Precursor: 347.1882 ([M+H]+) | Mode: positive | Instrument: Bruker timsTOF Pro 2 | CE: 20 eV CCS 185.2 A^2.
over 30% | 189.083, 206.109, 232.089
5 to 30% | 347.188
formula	C18H23FN4O2
precursor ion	C18H24FN4O2+
name	1-[(2-fluorophenyl)(1-methyl-1H-imidazol-2-yl)methyl]-3-(4-hydroxycyclohexyl)urea
smiles	Cn1ccnc1C(NC(=O)NC1CCC(O)CC1)c1ccccc1F
